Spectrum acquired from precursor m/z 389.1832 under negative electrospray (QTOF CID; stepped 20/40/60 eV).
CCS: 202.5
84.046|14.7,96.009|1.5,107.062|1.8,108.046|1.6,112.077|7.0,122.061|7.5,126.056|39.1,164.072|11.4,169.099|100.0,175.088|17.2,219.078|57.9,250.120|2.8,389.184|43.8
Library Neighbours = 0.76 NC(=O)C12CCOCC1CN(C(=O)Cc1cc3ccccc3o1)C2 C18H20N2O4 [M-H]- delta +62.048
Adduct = [M-H]-
Formula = C19H26N4O5
Smiles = C1(O)(CNC(=O)c2oc(C3CC3)nc2C)CN(C(=O)C2CCC(=O)N(C)C2)C1
